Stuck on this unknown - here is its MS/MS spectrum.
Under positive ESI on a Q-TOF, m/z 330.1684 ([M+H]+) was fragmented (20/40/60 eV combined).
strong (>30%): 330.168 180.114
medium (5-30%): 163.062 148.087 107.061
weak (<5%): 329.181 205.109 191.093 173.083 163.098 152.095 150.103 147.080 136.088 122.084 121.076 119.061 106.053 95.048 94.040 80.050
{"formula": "C15H19N7O2", "smiles": "COCc1nc(C)cc(N(C)Cc2nnc3c(=O)n(C)ccn23)n1"}
